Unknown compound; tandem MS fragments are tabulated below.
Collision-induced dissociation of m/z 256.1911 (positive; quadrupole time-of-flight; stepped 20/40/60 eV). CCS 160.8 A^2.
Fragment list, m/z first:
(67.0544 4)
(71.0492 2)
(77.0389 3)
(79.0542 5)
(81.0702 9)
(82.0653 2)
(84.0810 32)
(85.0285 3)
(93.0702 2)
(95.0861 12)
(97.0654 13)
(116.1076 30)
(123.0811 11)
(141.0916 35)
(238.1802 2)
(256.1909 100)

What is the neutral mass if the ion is [M+H]+? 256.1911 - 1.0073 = 255.1838 Da.
Against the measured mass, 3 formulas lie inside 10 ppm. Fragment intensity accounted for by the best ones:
C14H25NO3 +1.5 ppm, 98%
C7H22FN7O2 +7.5 ppm, 26%
C12H22FN5 -8.2 ppm, 42%
Anyone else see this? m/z 141.0916 fits C8H13O2+ from C14H25NO3 but nothing from C12H22FN5.
Most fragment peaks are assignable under C14H25NO3, so it is kept (+1.5 ppm, RDBE 3).
Peak-by-peak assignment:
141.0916 C8H13O2+, loss of C6H13NO
123.0811 C8H11O+, loss of C6H15NO2
116.1076 C6H14NO+, loss of C8H12O2
97.0654 C6H9O+, loss of C8H17NO2
95.0861 C7H11+, loss of C7H15NO3
84.0810 C5H10N+, loss of C9H16O3; tetrahydropyridinium (piperidine type)
81.0702 C6H9+, loss of C8H17NO3
79.0542 C6H7+, loss of C8H19NO3
67.0544 C5H7+, loss of C9H19NO3
Rough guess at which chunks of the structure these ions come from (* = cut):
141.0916 *C(=O)CCC1CCCCO1
116.1076 *N1CCC(OC)CC1
97.0654 *CC1CCCCO1
84.0810 *C1CCN(*)CC1
This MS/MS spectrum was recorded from COC1CCN(C(=O)CCC2CCCCO2)CC1, which has the formula C14H25NO3.
